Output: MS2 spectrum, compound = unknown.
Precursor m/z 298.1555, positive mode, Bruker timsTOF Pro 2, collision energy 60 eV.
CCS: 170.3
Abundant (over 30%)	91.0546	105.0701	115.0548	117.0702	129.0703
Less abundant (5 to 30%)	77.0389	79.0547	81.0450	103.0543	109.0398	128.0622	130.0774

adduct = [M+H]+
neutral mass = 297.1477
fragments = 129.0703 C10H9+, 117.0702 C9H9+, 115.0548 C9H7+, 105.0701 C8H9+, 91.0546 C7H7+
formula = C17H19N3O2
smiles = O=C(c1ccc(OC)nn1)N1CCc2ccccc2C1CC
name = 1-ethyl-2-(6-methoxypyridazine-3-carbonyl)-1,2,3,4-tetrahydroisoquinoline
